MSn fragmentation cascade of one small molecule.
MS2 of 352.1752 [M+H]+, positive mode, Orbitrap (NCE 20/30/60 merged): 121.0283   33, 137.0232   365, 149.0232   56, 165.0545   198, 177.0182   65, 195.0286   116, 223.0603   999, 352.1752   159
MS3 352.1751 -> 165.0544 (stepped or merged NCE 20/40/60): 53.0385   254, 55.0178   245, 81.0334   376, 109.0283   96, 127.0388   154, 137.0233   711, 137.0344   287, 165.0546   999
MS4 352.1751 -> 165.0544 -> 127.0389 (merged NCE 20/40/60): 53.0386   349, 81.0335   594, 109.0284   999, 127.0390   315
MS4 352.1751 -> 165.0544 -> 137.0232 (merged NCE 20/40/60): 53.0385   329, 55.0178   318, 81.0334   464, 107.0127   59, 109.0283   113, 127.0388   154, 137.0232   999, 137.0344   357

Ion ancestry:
C18H26NO6+ -(C9H17NO3)-> C9H9O3+ -(C3H2)-> C6H7O3+
C18H26NO6+ -(C9H17NO3)-> C9H9O3+ -(C2H4)-> C7H5O3+
FORMULA	C18H25NO6
SMILES	CCOc1cc(C(=O)N(C)CC2CCCCO2)ccc1OCC(=O)O
